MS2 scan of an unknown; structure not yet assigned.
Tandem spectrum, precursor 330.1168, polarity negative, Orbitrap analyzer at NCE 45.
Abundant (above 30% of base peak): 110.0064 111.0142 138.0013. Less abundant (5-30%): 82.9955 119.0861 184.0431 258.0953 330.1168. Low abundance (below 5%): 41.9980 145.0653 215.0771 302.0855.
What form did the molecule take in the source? [M-H]-. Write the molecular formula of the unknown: C18H21NO3S. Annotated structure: CCOC(=O)c1sc(NC(=O)Cc2ccc(C)c(C)c2)cc1C.
